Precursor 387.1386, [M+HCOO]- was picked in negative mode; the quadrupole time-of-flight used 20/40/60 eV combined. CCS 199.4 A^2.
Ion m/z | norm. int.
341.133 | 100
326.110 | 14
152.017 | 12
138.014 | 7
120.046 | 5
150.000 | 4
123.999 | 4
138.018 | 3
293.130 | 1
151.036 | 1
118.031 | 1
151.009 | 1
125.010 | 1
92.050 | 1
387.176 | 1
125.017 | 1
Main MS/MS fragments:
341.133 C19H21N2O2S-; 326.110 C18H18N2O2S-; 152.017 C7H6NOS-; 150.000 C7H4NOS-; 138.014 C7H6OS-
Give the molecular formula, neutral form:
C19H22N2O2S
Q: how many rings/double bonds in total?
10
Propose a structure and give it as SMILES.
CS(=O)c1ccc(CNC(=O)NCc2ccc3c(c2)CCC3)cc1
